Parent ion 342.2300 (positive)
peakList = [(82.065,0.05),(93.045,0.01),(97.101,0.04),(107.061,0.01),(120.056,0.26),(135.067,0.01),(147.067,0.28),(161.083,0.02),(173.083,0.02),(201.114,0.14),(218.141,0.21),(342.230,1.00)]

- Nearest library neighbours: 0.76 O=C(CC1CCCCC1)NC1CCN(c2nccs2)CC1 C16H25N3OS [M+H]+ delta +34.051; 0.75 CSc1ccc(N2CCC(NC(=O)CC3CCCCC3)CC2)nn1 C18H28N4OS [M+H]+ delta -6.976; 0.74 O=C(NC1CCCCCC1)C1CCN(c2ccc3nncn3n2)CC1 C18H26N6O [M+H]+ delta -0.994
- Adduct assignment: [M+H]+
- Neutral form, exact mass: 341.2216
- Formula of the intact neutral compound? C19H27N5O
- What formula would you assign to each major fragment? 218.141 C11H16N5+, 147.067 C7H7N4+, 120.056 C6H6N3+
- SMILES: O=C(CC1CCCCC1)NC1CCN(c2ccc3nccn3n2)CC1
- Instrument: Bruker timsTOF Pro 2
- Which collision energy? 20/40/60 eV combined
- Collision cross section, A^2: 194.6
